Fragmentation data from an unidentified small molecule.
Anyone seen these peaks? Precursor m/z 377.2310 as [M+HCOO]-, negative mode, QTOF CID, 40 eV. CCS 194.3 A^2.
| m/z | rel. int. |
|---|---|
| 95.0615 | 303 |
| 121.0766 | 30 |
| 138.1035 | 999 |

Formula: C17H28N6O
Smiles: CCc1nn(C)c(CC)c1CNC(=O)NC(C)Cc1cc(C)[nH]n1
